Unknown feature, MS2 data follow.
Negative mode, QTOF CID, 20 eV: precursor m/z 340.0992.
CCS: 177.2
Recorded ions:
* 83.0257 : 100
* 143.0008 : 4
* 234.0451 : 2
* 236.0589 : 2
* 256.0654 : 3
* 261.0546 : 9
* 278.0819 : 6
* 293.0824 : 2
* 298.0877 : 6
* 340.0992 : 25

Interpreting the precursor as [M-H]- gives M = 340.0992 + 1.0073, i.e. 341.1065 Da.
73 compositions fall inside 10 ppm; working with C14H17ClFN5O2 (+2.9 ppm; RDBE 8).
Working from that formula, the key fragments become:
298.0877 C12H14ClFN5O-, loss of C2H2O
278.0819 C12H13ClN5O-, loss of C2H3FO
256.0654 C11H12ClFN3O-, loss of C3H4N2O
83.0257 C3H3N2O-, loss of C11H13ClFN3O
Here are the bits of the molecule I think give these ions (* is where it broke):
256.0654 *CN1CC(F)CC1CNC(=O)c1cc(Cl)c[nH]1
83.0257 *c1noc(C)n1
Match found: C14H17ClFN5O2 / Cc1nc(CN2CC(F)CC2CNC(=O)c2cc(Cl)c[nH]2)no1
